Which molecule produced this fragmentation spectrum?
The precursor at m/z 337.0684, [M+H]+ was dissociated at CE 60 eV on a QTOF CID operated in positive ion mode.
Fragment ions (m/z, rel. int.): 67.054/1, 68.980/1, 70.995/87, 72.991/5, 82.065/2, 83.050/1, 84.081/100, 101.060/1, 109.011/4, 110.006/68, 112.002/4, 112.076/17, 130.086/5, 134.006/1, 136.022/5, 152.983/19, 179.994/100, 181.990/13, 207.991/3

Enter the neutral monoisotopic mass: 336.0602. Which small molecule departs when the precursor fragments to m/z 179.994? C7H11NO3. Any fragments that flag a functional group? 84.081 = tetrahydropyridinium (piperidine type). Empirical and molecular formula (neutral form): C15H16N2O3S2. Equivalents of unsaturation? 9. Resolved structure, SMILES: O=C(O)C1CCCN(C(=O)Cc2csc(-c3cccs3)n2)C1. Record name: 1-{2-[2-(thiophen-2-yl)-1,3-thiazol-4-yl]acetyl}piperidine-3-carboxylic acid.
